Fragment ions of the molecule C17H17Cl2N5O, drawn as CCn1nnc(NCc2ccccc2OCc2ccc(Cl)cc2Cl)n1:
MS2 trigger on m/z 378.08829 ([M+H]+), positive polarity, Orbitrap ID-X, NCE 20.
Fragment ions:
strong (>30%): 265.01767 [C14H11Cl2O+] 158.97600 [C7H5Cl2+]
medium (5-30%): 272.04617 126.07713 [C4H8N5+] 114.07720 [C3H8N5+]
weak (<5%): 378.08707 [C17H18Cl2N5O+] 230.04883 229.04138 [C14H10ClO+]
